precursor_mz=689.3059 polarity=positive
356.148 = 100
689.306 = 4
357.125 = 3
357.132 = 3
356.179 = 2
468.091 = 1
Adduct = [2M+Na]+
Formula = C18H23NO5
Fragments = 356.148 C18H23NNaO5+
Instrument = Bruker timsTOF Pro 2
Collision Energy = 20 eV
Ccs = 251.9
